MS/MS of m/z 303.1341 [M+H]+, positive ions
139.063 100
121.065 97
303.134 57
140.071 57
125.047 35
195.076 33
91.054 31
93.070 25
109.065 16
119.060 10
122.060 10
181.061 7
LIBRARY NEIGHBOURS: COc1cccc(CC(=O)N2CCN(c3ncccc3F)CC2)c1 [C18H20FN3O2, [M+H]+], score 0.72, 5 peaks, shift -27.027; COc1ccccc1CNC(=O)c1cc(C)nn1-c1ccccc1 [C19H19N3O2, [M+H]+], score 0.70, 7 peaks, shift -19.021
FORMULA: C16H18N2O4
FRAGMENTS: 140.071 C7H10NO2+, 139.063 C7H9NO2+, 121.065 C8H9O+
DIAGNOSTIC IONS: 91.054 = benzyl/tropylium
SMILES: c1(OC)ccccc1CNC(=O)c1cc(=O)c(OC)cn1C
INSTRUMENT: Orbitrap ID-X
COLLISION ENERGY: NCE 45
